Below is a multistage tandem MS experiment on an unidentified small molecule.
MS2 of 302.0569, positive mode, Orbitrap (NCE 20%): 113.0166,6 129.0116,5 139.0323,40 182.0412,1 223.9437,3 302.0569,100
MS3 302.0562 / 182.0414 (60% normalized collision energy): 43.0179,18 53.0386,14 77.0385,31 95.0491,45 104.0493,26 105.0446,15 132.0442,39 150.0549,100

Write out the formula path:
C12H11F3N3OS+, minus C3H5FN2S gives C9H6F2NO+
adduct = [M+H]+
formula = C12H10F3N3OS
smiles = FC(F)(F)c1cc(OC2CN(c3nccs3)C2)ccn1
